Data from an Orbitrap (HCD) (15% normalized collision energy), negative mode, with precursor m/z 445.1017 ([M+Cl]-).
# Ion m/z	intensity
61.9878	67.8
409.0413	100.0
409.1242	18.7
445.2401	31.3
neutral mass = 410.1321
candidate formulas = C19H21ClF2N4O2 (+0.5 ppm), C21H27ClO4S (+1.1 ppm), C12H28Cl2N4O7 (-2.9 ppm), C9H22ClF3N10OS (-4.0 ppm), C21H21F3O5 (-4.4 ppm); 101 CHNOPSFCl formulas within 5 ppm
formula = C19H21ClF2N4O2
neutral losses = ClH (hydrogen chloride) to 409.1242
smiles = CC(C)Cn1ncc(C(=O)NC2CCN(c3ccc(Cl)cc3)C2=O)c1C(F)F
name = N-[1-(4-chlorophenyl)-2-oxopyrrolidin-3-yl]-5-(difluoromethyl)-1-(2-methylpropyl)-1H-pyrazole-4-carboxamide
